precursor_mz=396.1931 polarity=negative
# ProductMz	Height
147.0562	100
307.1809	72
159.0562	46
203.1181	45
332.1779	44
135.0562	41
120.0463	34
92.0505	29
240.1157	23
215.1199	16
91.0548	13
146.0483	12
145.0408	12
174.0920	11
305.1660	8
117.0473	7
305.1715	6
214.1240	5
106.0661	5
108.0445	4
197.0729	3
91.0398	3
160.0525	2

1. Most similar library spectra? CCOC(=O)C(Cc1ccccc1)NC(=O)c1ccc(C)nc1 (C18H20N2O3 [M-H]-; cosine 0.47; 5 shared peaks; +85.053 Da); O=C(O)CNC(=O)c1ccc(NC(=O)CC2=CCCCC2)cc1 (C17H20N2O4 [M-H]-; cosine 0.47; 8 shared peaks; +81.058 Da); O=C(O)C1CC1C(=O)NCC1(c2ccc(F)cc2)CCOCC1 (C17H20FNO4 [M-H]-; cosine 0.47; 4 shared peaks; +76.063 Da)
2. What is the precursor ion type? [M+HCOO]-
3. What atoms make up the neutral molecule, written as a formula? C21H25N3O2
4. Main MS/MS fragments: 332.1779 C21H22N3O-; 307.1809 C20H23N2O-; 203.1181 C12H15N2O-; 159.0562 C9H7N2O-; 147.0562 C8H7N2O-; 135.0562 C7H7N2O-; 120.0463 C7H6NO-; 92.0505 C6H6N-
5. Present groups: amide; urea; benzene ring; piperidine
6. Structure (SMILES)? NC(=O)Nc1cccc(C(=O)N2CCC(CCc3ccccc3)CC2)c1
7. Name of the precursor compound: {3-[4-(2-phenylethyl)piperidine-1-carbonyl]phenyl}urea
8. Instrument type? Bruker timsTOF Pro 2
9. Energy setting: 60 eV
10. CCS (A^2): 202.6
